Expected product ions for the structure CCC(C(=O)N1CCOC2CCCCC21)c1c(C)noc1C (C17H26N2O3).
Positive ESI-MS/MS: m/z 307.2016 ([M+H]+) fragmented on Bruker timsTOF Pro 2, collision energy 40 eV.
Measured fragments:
big peaks (above 30% of base peak): m/z 81.0703; 96.0810; 138.0919; 142.1232
mid-size peaks (5-30%): m/z 70.0289; 79.0544; 81.0575; 82.0656; 94.0652; 95.0732; 110.0603; 124.0761
small peaks (below 5%): m/z 77.0389; 80.0500; 307.2016
CCS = 176.2
